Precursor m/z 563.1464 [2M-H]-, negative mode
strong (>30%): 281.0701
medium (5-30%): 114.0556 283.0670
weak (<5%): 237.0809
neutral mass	282.0771
formula	C13H15ClN2O3
fragments	281.0701 C13H14ClN2O3-; 114.0556 C5H8NO2-
groups	carboxylic acid; amide; aniline nitrogen; benzene ring; aryl chloride
smiles	c1cccc(Cl)c1NCC(=O)NC1CC(C(=O)O)C1
name	(1s,3s)-3-{2-[(2-chlorophenyl)amino]acetamido}cyclobutane-1-carboxylic acid
instrument	Bruker timsTOF Pro 2
collision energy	40 eV
ccs	236.5
